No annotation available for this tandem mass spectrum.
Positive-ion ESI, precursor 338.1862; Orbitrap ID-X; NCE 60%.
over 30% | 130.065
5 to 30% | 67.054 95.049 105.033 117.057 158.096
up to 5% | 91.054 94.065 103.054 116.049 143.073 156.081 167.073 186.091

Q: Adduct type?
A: [M+H]+
Q: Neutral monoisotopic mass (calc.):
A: 337.1790
Q: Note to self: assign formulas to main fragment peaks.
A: 130.065 C9H8N+, 105.033 C7H5O+, 67.054 C5H7+
Q: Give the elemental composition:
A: C20H23N3O2
Q: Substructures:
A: amide; nitrile; benzene ring
Q: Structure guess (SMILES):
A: CN(CCCc1cc(-c2ccccc2)no1)C(=O)C1(C#N)CCCC1
